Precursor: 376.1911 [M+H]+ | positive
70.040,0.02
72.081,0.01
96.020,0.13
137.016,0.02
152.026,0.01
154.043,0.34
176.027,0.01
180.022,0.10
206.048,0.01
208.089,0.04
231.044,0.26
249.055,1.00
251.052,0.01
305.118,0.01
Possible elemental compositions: C16H26F5NO3 (+1.4 ppm), C21H26FNO4 (-2.0 ppm), C19H26ClN5O (+3.3 ppm), C10H30N7O4PS (+5.5 ppm); 64 CHNOPSFCl formulas within 10 ppm
What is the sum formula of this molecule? C19H26ClN5O
Product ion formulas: 249.055 C11H10ClN4O+, 231.044 C11H8ClN4+, 154.043 C8H9ClN+
Any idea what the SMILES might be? CC(C)(C)n1cnc(C(=O)NCC(c2cccc(Cl)c2)N2CCCC2)n1
Instrument: Bruker timsTOF Pro 2
CE: 40 eV
Collision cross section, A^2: 196.4
